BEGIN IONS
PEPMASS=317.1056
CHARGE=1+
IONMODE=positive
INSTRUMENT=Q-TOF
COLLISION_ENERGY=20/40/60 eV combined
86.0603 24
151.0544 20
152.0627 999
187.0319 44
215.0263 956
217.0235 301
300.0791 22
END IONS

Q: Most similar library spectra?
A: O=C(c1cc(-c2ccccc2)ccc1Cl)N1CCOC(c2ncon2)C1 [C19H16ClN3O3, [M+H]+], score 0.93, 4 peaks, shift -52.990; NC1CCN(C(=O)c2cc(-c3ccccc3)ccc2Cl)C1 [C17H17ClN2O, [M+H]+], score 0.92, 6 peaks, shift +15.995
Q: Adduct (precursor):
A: [M+H]+
Q: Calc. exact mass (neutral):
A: 316.0979
Q: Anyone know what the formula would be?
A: C17H17ClN2O2
Q: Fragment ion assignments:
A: 215.0263 C13H8ClO+, 187.0319 C12H8Cl+, 152.0627 C12H8+
Q: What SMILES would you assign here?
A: NC(=O)CCCNC(=O)c1cc(-c2ccccc2)ccc1Cl
